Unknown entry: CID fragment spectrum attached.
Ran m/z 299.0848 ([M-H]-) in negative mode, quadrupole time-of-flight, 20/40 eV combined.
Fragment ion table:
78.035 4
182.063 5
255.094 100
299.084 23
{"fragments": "255.094 C15H12FN2O-, 78.035 C5H4N-", "neutral_losses": "CO2 (carbon dioxide) to 255.094", "formula": "C16H13FN2O3", "groups": "carboxylic acid; amide; benzene ring; pyridine; aryl fluoride", "smiles": "O=C(O)c1ccc(C(=O)N2CCCc3cc(F)ccc32)cn1"}
